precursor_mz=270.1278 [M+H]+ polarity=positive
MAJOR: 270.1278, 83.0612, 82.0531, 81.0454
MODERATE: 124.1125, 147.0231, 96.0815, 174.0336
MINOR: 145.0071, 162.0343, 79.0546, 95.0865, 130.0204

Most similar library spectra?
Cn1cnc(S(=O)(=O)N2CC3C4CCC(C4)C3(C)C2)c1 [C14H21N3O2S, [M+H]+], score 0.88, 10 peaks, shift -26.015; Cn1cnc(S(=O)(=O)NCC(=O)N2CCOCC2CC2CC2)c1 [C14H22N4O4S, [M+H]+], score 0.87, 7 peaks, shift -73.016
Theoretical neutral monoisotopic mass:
269.1198
Which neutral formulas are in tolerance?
C12H16F5N (+0.9 ppm), C12H19N3O2S (+2.7 ppm), C10H21FNO4P (+4.8 ppm); 19 CHNOPSFCl formulas within 10 ppm
Neutral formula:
C12H19N3O2S
Write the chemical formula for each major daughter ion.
83.0612 C4H7N2+, 82.0531 C4H6N2+, 81.0454 C4H5N2+
What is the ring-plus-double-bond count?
5
Present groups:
sulfonamide, piperidine, imidazole
Which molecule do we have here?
4-cyclopropyl-1-[(1-methyl-1H-imidazol-4-yl)sulfonyl]piperidine
Translate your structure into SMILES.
Cn1cnc(S(=O)(=O)N2CCC(C3CC3)CC2)c1
Instrument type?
Bruker timsTOF Pro 2
Energy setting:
40 eV
Collision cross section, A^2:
164.4
